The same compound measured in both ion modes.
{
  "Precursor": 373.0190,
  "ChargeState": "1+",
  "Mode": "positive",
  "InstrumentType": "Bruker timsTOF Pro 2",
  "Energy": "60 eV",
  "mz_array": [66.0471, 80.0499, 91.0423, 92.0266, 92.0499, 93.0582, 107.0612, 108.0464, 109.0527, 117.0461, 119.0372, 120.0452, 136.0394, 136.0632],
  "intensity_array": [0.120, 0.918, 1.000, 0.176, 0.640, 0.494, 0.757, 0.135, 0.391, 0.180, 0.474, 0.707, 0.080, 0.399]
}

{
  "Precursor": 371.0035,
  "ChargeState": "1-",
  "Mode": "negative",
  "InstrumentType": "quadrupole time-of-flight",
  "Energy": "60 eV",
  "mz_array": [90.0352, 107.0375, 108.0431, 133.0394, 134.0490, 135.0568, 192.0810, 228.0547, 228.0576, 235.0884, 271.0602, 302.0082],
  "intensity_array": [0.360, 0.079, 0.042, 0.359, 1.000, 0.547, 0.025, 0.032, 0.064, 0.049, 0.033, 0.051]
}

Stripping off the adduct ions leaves 372.0117 from 373.0190 as [M+H]+; 372.0108 from 371.0035 as [M-H]-.
- Provide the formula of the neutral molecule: C15H14Cl2N2O3S
- Can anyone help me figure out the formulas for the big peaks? from the [M-H]- precursor, 135.0568 C7H7N2O-, 134.0490 C7H6N2O-, 133.0394 C7H5N2O-, 90.0352 C6H4N-
- Enter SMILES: Cc1cc(Cl)c(C)c(S(=O)(=O)Nc2cccc(C(N)=O)c2)c1Cl
